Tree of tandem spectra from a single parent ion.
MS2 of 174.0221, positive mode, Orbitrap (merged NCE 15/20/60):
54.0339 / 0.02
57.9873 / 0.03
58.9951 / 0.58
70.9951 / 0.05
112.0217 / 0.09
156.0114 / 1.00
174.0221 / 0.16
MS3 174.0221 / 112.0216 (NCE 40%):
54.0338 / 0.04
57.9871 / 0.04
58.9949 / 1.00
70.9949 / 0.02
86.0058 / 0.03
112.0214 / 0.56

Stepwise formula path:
C6H8NO3S+, minus CH2O3 gives C5H6NS+
- State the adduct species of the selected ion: [M+H]+
- Assigned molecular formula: C6H7NO3S
- Annotation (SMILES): n1cc(C(=O)O)sc1C(C)O
